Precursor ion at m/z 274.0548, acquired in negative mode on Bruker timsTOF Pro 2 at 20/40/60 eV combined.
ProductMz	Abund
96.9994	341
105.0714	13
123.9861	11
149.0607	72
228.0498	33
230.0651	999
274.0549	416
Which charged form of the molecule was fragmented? [M-H]-. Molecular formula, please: C14H13NO3S. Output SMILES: CCc1ccc(C(=O)Nc2sccc2C(=O)O)cc1. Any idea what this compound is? 2-(4-ethylbenzamido)thiophene-3-carboxylic acid.
